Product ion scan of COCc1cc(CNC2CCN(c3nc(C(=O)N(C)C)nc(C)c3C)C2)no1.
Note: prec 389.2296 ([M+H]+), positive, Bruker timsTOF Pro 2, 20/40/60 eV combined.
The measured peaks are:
389.2307:100 175.0986:37 276.1819:25 207.1243:11 247.1555:10 174.1032:8 219.1244:7 134.0720:7 195.1232:6 162.0907:6 122.0717:4 133.0769:4 203.1296:4 146.0719:4 288.1458:4 148.0881:3
